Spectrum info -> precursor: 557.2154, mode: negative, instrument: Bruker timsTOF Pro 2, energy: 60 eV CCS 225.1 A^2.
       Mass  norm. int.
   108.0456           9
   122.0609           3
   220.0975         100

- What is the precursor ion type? [2M-H]-
- What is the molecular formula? C14H17NO5
- MS2 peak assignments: 220.0975 C12H14NO3-; 108.0456 C6H6NO-
- Does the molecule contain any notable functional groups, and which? carboxylic acid; amide; methoxy; benzene ring
- Assigned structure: C(=O)(O)COc1cccc(NC(=O)C2CC(OC)C2)c1
- State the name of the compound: 2-[3-(3-methoxycyclobutaneamido)phenoxy]acetic acid
